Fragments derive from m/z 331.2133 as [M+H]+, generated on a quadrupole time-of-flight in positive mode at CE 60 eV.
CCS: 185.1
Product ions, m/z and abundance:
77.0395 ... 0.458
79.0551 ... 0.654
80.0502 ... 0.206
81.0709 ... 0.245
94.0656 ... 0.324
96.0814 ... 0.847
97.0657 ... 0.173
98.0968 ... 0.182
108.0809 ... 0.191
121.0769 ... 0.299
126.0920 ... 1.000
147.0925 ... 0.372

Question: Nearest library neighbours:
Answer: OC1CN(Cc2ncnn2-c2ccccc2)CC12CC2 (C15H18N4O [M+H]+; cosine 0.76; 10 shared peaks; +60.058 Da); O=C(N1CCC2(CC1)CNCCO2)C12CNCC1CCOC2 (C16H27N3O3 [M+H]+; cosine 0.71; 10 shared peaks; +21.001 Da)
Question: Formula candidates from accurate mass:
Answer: C18H26N4O2 (+1.4 ppm), C18H34OS2 (+2.8 ppm), C15H30ClF3N2 (+3.2 ppm), C13H27ClN8 (+3.9 ppm), C16H25F3N4 (+8.8 ppm); 20 CHNOPSFCl formulas within 10 ppm
Question: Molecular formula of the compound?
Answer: C18H26N4O2
Question: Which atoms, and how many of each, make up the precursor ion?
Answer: C18H27N4O2+
Question: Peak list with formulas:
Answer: 147.0925 C9H11N2+, 126.0920 C7H12NO+, 121.0769 C7H9N2+, 96.0814 C6H10N+, 94.0656 C6H8N+, 81.0709 C6H9+, 79.0551 C6H7+, 77.0395 C6H5+
Question: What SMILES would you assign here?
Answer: O=C(CCN1CC(O)C2(CC2)C1)N1CCN(c2ccccn2)CC1
